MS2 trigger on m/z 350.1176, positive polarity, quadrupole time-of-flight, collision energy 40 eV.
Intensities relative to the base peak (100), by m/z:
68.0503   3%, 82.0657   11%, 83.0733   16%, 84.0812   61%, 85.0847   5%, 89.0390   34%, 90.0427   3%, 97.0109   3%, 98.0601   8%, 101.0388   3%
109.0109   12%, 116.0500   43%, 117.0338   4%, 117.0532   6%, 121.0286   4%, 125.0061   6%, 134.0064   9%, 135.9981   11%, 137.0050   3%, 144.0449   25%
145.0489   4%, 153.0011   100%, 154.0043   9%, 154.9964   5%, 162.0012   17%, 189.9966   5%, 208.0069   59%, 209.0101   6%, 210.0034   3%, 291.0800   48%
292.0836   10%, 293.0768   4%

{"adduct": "[M+H]+", "formula": "C16H19N3O4S", "smiles": "CNC(=O)C1CCCCN1S(=O)(=O)c1ccccc1-c1ccno1"}
